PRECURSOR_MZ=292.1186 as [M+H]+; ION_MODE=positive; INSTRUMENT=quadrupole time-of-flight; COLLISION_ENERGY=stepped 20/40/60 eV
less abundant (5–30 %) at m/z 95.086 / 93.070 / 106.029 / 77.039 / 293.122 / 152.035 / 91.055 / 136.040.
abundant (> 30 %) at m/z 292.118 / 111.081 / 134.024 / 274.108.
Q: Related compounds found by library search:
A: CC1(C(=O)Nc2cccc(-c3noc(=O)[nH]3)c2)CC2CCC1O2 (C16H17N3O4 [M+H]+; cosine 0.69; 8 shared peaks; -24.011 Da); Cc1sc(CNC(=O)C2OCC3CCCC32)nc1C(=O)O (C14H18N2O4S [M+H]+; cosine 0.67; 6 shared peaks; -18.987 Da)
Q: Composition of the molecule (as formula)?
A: C15H17NO5
Q: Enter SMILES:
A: C1CC2OC1CC2(C)C(=O)Nc1ccc(O)c(C(=O)O)c1
